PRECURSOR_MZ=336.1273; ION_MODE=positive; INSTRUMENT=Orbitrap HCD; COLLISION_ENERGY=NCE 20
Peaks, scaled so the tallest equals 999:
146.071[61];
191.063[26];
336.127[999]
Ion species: [M+H]+. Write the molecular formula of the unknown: C18H17N5S. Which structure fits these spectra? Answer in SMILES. Cc1cccc2sc(N3CCN(c4ncccc4C#N)CC3)nc12. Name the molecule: 2-[4-(4-methyl-1,3-benzothiazol-2-yl)piperazin-1-yl]pyridine-3-carbonitrile.
